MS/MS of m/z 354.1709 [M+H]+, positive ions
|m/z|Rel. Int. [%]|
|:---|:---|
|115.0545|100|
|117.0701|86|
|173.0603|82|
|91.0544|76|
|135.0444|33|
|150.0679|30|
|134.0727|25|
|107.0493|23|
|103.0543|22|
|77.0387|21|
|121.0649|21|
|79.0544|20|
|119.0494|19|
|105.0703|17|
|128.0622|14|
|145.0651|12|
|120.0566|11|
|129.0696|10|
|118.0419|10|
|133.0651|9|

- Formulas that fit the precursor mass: C21H23NO4 (+2.6 ppm), C21H24ClN3 (-6.4 ppm), C14H28NO7P (+9.3 ppm); 49 CHNOPSFCl formulas within 10 ppm
- Empirical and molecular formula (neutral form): C21H23NO4
- Predicted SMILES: COc1ccc(CCNC(=O)c2oc3ccc(C)cc3c2C)cc1OC
- What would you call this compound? N-[2-(3,4-dimethoxyphenyl)ethyl]-3,5-dimethyl-1-benzofuran-2-carboxamide
- Which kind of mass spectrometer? Bruker timsTOF Pro 2
- CE: 60 eV
- Collision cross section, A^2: 186.3
